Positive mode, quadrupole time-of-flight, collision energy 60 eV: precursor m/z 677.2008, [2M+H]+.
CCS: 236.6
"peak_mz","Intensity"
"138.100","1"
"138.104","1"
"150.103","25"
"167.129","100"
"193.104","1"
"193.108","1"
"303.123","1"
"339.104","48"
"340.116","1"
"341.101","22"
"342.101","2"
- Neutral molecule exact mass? 338.0968
- Formula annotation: C15H19ClN4OS
- Label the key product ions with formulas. 339.104 C15H20ClN4OS+, 167.129 C8H15N4+, 150.103 C8H12N3+
- Substructures: amide; thiophene; aryl chloride
- Suggested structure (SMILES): O=C(CCc1ccc(Cl)s1)NCc1nnc2n1CCCCC2
